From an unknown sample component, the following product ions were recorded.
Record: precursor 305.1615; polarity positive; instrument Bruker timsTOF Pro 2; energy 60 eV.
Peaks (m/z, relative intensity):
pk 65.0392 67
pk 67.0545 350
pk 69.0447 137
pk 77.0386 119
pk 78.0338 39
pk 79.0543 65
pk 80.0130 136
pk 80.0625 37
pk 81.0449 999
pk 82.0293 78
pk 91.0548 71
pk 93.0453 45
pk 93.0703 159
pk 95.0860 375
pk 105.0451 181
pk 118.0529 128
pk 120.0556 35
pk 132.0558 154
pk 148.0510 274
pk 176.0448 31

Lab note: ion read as [M+H]+, so M = 305.1615 - 1.0073 = 304.1542 Da.
Formula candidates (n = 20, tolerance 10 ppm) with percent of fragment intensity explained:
C15H20N4O3 +2.2 ppm, 99%
C13H22F2N4S +3.0 ppm, 81%
C9H21N8O2P +5.6 ppm, 88%
C13H17FN8 -5.9 ppm, 85%
C10H18F2N8O -9.7 ppm, 87%
Scoring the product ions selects C15H20N4O3 (mass error +2.2 ppm, RDBE 8).
What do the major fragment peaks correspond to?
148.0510 C7H6N3O+, loss of C8H15NO2
132.0558 C7H6N3+, loss of C8H15NO3
105.0451 C6H5N2+, loss of C9H16N2O3
95.0860 C7H11+, loss of C8H10N4O3
93.0703 C7H9+, loss of C8H12N4O3
81.0449 C4H5N2+, loss of C11H16N2O3
80.0130 C4H2NO+, loss of C11H19N3O2
69.0447 C3H5N2+, loss of C12H16N2O3
67.0545 C5H7+, loss of C10H14N4O3
The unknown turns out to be N-[(5,5-dimethyloxolan-2-yl)methyl]-5-[(1H-pyrazol-1-yl)methyl]-1,2-oxazole-3-carboxamide; its formula is C15H20N4O3 and its SMILES is CC1(C)CCC(CNC(=O)c2cc(Cn3cccn3)on2)O1.
